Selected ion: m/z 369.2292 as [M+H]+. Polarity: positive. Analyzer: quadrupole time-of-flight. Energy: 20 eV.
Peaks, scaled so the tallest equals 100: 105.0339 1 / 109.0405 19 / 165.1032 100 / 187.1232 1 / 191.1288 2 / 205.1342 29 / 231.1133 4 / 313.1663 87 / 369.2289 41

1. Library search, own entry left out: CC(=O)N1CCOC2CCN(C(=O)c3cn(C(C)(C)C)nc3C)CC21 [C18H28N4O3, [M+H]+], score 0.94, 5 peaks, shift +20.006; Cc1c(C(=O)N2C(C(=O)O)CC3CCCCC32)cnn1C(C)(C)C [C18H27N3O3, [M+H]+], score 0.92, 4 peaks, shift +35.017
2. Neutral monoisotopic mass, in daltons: 368.2212
3. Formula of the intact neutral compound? C21H28N4O2
4. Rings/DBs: 10
5. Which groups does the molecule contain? amide, benzene ring, pyrazole
6. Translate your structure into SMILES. C(=O)(c1cn(C(C)(C)C)nc1C)N1CCCN(C(=O)c2ccccc2)CC1
